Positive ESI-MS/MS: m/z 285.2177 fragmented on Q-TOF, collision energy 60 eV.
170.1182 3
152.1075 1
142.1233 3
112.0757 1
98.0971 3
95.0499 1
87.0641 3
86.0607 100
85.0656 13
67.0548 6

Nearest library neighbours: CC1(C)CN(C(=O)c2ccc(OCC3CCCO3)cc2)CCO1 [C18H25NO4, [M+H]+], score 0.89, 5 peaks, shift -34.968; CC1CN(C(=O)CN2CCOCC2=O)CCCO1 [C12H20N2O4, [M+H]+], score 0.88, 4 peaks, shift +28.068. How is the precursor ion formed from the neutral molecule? [M+H]+. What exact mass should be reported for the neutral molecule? 284.2100. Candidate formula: C15H28N2O3. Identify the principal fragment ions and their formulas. 142.1233 C8H16NO+, 98.0971 C6H12N+, 86.0607 C4H8NO+, 85.0656 C5H9O+, 67.0548 C5H7+. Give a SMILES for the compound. CN(CCN1CCOC(C)(C)C1)C(=O)C1(O)CCCC1.
